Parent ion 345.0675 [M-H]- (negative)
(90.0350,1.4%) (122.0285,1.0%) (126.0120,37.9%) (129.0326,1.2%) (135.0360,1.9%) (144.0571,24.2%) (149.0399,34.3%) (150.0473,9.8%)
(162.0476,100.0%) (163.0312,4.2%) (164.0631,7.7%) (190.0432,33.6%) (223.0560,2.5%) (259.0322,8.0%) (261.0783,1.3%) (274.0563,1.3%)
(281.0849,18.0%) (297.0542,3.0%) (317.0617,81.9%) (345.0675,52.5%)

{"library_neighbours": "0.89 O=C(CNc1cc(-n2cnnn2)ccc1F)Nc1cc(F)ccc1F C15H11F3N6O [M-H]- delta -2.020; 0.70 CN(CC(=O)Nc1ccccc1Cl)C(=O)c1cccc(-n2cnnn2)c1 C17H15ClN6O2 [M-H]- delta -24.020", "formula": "C15H12ClFN6O", "precursor_ion": "C15H11ClFN6O-", "smiles": "O=C(CNc1cc(-n2cnnn2)ccc1F)Nc1ccccc1Cl", "name": "N-(2-chlorophenyl)-2-{[2-fluoro-5-(1H-1,2,3,4-tetrazol-1-yl)phenyl]amino}acetamide", "instrument": "Bruker timsTOF Pro 2", "collision_energy": "20 eV", "ccs": "179.5"}
